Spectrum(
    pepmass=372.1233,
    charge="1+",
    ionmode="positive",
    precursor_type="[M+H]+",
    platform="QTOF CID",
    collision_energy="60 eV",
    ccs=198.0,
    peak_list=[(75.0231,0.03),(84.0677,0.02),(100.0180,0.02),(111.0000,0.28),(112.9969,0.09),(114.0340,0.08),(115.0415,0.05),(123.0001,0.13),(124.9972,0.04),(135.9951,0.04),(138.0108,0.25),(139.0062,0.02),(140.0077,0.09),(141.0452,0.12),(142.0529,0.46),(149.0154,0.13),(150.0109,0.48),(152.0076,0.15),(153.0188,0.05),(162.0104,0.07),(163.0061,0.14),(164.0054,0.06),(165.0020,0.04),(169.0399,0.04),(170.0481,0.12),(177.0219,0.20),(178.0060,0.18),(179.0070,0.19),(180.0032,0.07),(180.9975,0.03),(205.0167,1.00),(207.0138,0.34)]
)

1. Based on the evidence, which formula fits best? C18H18ClN5O2
2. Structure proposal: O=C(c1cnn(-c2ccc(Cl)cc2)c1)N1CCN(Cc2ccon2)CC1
